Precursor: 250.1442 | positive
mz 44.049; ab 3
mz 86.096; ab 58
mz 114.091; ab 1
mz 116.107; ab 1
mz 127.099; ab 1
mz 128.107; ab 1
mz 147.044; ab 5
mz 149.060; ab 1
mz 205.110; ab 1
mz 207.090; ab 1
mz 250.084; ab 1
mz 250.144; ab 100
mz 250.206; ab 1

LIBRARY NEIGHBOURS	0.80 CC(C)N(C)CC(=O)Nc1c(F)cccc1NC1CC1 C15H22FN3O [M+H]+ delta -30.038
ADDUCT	[M+H]+
NEUTRAL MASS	249.1365
FORMULA	C14H19NO3
PRECURSOR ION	C14H20NO3+
CLASS	Benzopyrans / 1-benzopyrans
SMILES	CCCN1CCOC2c3cc(O)ccc3OCC21
INSTRUMENT	Orbitrap ID-X
COLLISION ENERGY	NCE 20%
